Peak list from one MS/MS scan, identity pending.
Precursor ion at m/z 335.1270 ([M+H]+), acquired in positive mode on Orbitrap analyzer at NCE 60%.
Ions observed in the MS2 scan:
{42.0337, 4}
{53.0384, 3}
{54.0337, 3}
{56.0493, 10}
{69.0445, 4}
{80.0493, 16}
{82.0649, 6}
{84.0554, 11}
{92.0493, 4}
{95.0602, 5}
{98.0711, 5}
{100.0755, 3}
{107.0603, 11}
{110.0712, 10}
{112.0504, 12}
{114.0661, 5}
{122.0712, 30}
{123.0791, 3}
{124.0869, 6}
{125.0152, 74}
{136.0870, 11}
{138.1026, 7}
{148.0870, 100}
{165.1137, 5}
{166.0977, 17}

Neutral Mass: 334.1197
Precursor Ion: C16H20ClN4O2+
Fragments: 166.0977 C8H12N3O+, 148.0870 C8H10N3+, 125.0152 C7H6Cl+, 122.0712 C6H8N3+, 112.0504 C4H6N3O+, 107.0603 C6H7N2+, 84.0554 C3H6N3+, 80.0493 C5H6N+
Diagnostic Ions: 125.0152 = chlorobenzyl
Formula: C16H19ClN4O2
Rdbe: 9
Groups: amide; benzene ring; aryl chloride
Smiles: Cc1nc(C2CCC(CNC(=O)Cc3ccccc3Cl)O2)n[nH]1
